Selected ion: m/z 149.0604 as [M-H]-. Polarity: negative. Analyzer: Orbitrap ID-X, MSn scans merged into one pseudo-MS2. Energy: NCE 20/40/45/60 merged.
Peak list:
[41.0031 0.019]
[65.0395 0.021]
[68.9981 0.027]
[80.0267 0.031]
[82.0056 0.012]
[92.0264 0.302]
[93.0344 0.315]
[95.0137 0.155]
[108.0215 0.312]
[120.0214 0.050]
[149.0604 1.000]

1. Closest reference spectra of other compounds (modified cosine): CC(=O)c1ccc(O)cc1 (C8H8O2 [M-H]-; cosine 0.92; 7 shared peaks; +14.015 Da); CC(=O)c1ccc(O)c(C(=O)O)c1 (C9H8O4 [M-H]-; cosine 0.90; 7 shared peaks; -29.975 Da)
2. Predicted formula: C9H10O2
3. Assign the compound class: Carbonyl compounds
4. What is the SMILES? CCC(=O)c1ccc(O)cc1
5. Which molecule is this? 4'-Hydroxypropiophenone
